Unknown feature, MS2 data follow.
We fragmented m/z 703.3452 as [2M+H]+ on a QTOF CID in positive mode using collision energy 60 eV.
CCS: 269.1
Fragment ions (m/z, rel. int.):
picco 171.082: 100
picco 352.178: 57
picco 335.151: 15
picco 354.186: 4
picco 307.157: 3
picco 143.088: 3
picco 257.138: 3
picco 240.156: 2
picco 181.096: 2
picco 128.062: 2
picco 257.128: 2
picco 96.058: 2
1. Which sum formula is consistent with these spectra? C19H21N5O2
2. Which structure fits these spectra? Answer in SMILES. Cc1nnc2n1CC(C(N)=O)N(C(=O)c1ccc(C3=CCCC3)cc1)C2
